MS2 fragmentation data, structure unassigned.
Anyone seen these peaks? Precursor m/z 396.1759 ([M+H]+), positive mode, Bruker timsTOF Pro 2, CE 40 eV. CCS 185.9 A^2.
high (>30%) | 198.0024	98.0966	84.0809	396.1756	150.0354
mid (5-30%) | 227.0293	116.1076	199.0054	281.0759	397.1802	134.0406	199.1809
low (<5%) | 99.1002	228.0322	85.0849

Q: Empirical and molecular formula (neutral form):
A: C19H26FN3O3S
Q: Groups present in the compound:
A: tertiary amine, sulfonamide, benzene ring, indole, piperidine, pyrrolidine, aryl fluoride
Q: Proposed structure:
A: O=S(=O)(c1c[nH]c2cccc(F)c12)N1CCC(OCCN2CCCC2)CC1
